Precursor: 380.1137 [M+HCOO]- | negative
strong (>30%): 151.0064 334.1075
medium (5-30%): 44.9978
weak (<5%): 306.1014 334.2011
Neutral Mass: 335.1149
Formula: C15H18ClN5O2
Precursor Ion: C16H19ClN5O4-
Fragments: 334.1075 C15H17ClN5O2-
Name: 2-chloro-N-(2,2-dimethyloxan-4-yl)-4-(1H-1,2,3,4-tetrazol-1-yl)benzamide
Smiles: CC1(C)CC(NC(=O)c2ccc(-n3cnnn3)cc2Cl)CCO1
Instrument: Orbitrap ID-X
Collision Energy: NCE 20%
